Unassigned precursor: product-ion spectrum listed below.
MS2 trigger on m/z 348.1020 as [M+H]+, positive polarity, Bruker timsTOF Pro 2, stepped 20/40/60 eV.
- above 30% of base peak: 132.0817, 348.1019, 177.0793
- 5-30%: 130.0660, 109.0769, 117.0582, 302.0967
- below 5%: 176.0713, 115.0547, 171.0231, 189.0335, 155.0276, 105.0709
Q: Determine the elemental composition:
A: C16H17N3O4S
Q: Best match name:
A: 1-{5H,6H,7H-pyrrolo[1,2-a]imidazole-3-sulfonyl}-1,2,3,4-tetrahydroquinoline-4-carboxylic acid
Q: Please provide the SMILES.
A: O=C(O)C1CCN(S(=O)(=O)c2cnc3n2CCC3)c2ccccc21
